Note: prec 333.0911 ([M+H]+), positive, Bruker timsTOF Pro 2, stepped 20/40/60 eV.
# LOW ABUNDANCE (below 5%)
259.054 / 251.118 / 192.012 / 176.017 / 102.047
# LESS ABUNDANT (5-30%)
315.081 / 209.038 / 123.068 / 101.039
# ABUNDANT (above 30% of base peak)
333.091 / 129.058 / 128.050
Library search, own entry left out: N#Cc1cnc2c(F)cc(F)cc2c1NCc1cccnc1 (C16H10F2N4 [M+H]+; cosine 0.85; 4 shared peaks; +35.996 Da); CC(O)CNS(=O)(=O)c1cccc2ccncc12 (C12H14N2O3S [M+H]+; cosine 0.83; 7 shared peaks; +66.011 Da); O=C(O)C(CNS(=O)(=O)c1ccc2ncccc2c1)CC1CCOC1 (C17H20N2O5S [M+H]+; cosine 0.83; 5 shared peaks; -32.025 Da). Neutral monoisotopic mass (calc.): 332.0831. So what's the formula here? C16H16N2O4S. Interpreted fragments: 315.081 C16H15N2O3S+, 209.038 C9H9N2O2S+, 129.058 C9H7N+, 128.050 C9H6N+, 123.068 C7H9NO+. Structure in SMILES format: O=C(O)C1CC2CCC1N2S(=O)(=O)c1cnc2ccccc2c1.
